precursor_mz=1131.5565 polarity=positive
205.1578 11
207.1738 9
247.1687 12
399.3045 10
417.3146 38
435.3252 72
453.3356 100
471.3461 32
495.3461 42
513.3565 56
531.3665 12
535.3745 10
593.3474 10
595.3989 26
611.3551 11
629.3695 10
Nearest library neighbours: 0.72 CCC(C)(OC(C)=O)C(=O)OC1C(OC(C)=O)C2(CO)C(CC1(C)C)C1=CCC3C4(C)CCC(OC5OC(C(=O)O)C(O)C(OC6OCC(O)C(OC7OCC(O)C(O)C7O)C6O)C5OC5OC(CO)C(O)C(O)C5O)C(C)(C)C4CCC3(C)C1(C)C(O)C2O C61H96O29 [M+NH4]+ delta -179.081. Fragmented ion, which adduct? [M+H]+. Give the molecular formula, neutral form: C55H86O24. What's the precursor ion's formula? C55H87O24+. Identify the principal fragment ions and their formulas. 513.3565 C32H49O5+, 495.3461 C32H47O4+, 471.3461 C30H47O4+. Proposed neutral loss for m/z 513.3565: C23H38O19. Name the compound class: Terpene glycosides. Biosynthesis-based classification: Terpenoids / Triterpenoids / Oleanane triterpenoids. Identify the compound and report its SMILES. CC=C(C)C(=O)OC1C(O)C2(COC(C)=O)C(O)CC3(C)C(=CCC4C5(C)CCC(OC6OC(C(=O)O)C(OC7OC(CO)C(O)C(O)C7O)C(O)C6OC6OC(CO)C(O)C(O)C6O)C(C)(CO)C5CCC43C)C2CC1(C)C. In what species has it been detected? Aesculus chinensis, Aesculus hippocastanum. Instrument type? Orbitrap ID-X. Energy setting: 15% (normalized).
